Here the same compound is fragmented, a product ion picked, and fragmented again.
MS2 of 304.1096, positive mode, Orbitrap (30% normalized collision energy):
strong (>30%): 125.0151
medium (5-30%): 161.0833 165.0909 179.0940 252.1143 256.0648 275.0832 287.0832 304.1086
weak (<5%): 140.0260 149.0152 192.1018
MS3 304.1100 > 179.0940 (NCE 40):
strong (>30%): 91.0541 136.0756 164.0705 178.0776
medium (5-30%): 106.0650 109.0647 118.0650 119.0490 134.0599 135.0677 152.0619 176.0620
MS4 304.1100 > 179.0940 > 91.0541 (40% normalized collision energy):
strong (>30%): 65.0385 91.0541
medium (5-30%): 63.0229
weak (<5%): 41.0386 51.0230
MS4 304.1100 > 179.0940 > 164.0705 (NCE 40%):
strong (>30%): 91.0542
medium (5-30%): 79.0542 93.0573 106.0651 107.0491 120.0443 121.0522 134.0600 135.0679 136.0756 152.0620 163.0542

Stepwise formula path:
C17H19ClNO2+ -(C7H6Cl)-> C10H13NO2+ -(C3H6NO2)-> C7H7+
C17H19ClNO2+ -(C7H6Cl)-> C10H13NO2+ -(CH3)-> C9H10NO2+
Adduct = [M+H]+
Formula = C17H18ClNO2
Smiles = COc1cc2c(cc1OC)C(c1ccc(Cl)cc1)NCC2
